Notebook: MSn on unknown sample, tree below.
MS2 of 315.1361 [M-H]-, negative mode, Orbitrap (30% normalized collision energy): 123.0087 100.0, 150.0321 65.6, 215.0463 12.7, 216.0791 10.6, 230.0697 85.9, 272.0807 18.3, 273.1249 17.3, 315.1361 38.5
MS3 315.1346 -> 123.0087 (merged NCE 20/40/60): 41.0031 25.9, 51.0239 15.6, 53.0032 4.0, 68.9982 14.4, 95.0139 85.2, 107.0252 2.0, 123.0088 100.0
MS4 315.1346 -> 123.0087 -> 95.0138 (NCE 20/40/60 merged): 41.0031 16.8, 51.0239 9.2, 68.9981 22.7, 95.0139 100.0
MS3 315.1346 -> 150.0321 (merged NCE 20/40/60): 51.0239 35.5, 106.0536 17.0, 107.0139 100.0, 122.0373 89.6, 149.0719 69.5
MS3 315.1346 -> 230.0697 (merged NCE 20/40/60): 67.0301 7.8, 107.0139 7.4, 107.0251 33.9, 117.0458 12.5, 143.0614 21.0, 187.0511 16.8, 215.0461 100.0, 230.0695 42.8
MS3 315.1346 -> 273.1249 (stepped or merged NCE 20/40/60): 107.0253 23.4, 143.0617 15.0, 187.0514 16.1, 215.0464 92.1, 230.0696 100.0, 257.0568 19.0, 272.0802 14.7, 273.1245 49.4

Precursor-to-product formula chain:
C17H19N2O4- -(C9H13N2O)-> C8H6O3-
C17H19N2O4- -(C5H9O)-> C12H10N2O3-
C17H19N2O4- -(C2H2O)-> C15H17N2O3-
FORMULA: C17H20N2O4
SMILES: COc1cc(C(=O)NN=Cc2ccc(C)o2)ccc1OC(C)C
